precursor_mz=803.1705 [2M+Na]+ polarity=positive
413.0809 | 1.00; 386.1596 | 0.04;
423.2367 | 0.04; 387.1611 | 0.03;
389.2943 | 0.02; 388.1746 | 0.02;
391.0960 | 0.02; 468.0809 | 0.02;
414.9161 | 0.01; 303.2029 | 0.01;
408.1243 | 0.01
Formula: C15H22N2O6S2
Instrument: Bruker timsTOF Pro 2
Collision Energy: 20 eV
Ccs: 269.5
